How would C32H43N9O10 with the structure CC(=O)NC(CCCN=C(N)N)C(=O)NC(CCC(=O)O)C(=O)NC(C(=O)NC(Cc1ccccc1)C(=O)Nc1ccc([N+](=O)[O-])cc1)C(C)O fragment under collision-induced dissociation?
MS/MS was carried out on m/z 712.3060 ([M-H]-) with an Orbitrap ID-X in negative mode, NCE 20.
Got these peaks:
- strong (>30%): 712.3038 452.1563 496.1821 668.2778
- medium (5-30%): 248.0669 395.1356 314.1128
